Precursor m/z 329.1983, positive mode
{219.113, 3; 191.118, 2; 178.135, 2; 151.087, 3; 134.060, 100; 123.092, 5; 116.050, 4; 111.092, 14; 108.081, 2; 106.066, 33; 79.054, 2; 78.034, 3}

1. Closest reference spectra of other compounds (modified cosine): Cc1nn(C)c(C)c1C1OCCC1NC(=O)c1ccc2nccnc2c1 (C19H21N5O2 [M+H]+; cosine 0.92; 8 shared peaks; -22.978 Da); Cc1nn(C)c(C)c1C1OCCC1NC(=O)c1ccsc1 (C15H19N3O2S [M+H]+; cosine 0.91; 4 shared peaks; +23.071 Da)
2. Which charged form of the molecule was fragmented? [M+H]+
3. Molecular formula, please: C18H24N4O2
4. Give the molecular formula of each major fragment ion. 134.060 C8H8NO+; 123.092 C7H11N2+; 116.050 C8H6N+; 111.092 C6H11N2+; 106.066 C7H8N+
5. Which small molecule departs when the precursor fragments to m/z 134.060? C10H17N3O
6. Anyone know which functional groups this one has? amide; pyridine; pyrazole
7. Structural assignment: CCc1cnccc1C(=O)NC1CCOC1c1c(C)nn(C)c1C
8. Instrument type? Bruker timsTOF Pro 2
9. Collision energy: 40 eV
10. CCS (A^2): 183.3
